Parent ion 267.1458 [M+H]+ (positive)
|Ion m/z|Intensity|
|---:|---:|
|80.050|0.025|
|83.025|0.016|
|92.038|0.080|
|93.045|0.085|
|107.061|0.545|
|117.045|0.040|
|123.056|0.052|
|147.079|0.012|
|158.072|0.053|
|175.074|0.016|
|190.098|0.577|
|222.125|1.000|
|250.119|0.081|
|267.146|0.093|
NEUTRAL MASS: 266.1379
FORMULA: C12H18N4O3
FRAGMENTS: 250.119 C12H16N3O3+, 222.125 C11H16N3O2+, 190.098 C10H12N3O+, 107.061 C6H7N2+, 93.045 C5H5N2+
SMILES: COc1cc(C)nc(N2CC(OC)CC2C(N)=O)n1
INSTRUMENT: Bruker timsTOF Pro 2
COLLISION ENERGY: stepped 20/40/60 eV
